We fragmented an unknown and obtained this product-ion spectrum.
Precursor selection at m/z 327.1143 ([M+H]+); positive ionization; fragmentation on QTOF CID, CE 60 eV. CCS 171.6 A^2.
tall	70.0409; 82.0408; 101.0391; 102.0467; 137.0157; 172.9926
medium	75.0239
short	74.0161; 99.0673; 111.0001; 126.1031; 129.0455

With [M+H]+ as the ion type, we get M = 327.1143 - 1.0073 = 326.1070.
formula_candidates=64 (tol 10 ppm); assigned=C15H20Cl2N4; error=+1.6 ppm; rdbe=7
Taking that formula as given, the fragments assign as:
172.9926 C8H7Cl2+, loss of C7H14N4
137.0157 C8H6Cl+, loss of C7H15ClN4
102.0467 C8H6+, loss of C7H15Cl2N4
101.0391 C8H5+, loss of C7H16Cl2N4
82.0408 C3H4N3+, loss of C12H17Cl2N
75.0239 C6H3+, loss of C9H18Cl2N4
70.0409 C2H4N3+, loss of C13H17Cl2N
Matched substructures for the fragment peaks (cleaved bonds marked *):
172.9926 *C(C)c1ccc(Cl)cc1Cl
70.0409 *c1ncnn1*
ID: Clc1ccc(C(C)NCc2ncnn2CC(C)C)c(Cl)c1  FORMULA: C15H20Cl2N4
